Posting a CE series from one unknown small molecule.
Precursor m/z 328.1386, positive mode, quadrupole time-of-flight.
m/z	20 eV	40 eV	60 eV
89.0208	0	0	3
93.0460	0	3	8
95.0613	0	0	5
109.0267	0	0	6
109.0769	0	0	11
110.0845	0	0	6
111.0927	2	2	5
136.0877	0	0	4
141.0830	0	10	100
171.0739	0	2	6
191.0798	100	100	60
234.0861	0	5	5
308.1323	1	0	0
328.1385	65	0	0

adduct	[M+H]+
fragments	191.0798 C8H10F3N2+
formula	C14H16F3N5O
smiles	Cc1cnc(C(=O)NC(c2c(C)nn(C)c2C)C(F)(F)F)cn1
